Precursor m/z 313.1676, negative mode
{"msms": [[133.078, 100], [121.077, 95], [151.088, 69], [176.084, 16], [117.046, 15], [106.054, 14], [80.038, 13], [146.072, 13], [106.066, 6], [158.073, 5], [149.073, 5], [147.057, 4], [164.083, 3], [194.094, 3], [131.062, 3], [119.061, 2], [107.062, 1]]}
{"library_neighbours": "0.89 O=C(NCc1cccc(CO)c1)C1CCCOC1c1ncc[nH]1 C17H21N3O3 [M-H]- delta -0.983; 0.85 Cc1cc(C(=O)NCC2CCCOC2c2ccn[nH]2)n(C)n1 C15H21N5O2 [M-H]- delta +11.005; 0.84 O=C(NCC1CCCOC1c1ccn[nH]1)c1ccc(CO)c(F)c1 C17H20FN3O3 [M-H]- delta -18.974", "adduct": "[M-H]-", "candidate_formulas": "C17H22N4O2 (+1.9 ppm), C12H23ClN8 (+4.6 ppm), C14H28F2O3S (+6.9 ppm), C11H27ClN4O4 (+8.9 ppm); 28 CHNOPSFCl formulas within 10 ppm", "formula": "C17H22N4O2", "groups": "amide; pyridine; imidazole", "smiles": "Cc1cccnc1CCNC(=O)C1CCCOC1c1ncc[nH]1", "instrument": "Bruker timsTOF Pro 2", "collision_energy": "40 eV", "ccs": "175.8"}
